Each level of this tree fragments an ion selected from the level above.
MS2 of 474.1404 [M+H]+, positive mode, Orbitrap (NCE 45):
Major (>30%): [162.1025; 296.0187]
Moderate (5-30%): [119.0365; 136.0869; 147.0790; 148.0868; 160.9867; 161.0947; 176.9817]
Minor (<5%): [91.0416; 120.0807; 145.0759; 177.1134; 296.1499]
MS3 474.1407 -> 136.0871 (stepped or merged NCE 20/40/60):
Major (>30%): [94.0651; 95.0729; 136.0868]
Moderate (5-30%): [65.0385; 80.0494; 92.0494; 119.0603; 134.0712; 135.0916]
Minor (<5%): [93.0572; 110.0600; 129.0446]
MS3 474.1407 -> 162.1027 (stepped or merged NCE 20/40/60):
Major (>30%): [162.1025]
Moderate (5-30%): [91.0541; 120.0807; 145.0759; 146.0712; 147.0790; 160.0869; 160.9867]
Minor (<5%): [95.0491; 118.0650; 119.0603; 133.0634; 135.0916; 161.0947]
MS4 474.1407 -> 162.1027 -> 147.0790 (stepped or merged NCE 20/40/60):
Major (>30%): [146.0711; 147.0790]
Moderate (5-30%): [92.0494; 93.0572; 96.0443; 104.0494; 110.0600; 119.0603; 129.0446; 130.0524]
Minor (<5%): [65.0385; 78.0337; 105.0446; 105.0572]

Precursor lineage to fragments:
C22H22F2N5O3S+ -(C15H12F2N2O3S)-> C7H10N3+
C22H22F2N5O3S+ -(C13H10F2N2O3S)-> C9H12N3+ -(CH3)-> C8H9N3+
From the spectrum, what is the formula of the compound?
C22H21F2N5O3S
Tentative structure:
Nc1nccc(C2CCCN(C(=O)c3cccc(NS(=O)(=O)c4ccc(F)c(F)c4)c3)C2)n1
